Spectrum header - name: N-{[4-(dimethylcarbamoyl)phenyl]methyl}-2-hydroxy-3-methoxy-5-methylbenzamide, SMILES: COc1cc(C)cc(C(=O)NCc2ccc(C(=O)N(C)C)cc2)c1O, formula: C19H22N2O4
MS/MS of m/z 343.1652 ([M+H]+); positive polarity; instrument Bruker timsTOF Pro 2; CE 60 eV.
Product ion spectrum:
89.0397   0.155; 90.0474   0.389; 91.0552   0.281; 105.0707   0.151; 118.0422   0.281; 118.0660   0.126; 122.0370   0.106; 134.0973   1.000
